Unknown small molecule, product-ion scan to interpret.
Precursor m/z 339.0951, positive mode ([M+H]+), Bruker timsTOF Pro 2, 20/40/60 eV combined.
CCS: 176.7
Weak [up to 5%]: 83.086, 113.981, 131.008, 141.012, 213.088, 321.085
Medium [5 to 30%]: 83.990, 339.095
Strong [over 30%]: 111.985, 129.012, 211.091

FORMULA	C14H18N4O2S2
GROUPS	amide, thiazole
SMILES	CCC(CC)(CNC(=O)c1cscn1)NC(=O)c1cscn1
